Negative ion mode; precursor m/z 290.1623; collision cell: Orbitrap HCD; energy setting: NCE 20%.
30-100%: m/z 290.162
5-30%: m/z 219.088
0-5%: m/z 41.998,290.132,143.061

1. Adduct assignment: [M-H]-
2. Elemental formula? C14H21N5O2
3. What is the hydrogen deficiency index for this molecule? 7
4. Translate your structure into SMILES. CN(C)C(=O)c1cc(NC(=O)N2CC(N(C)C)C2)ccn1
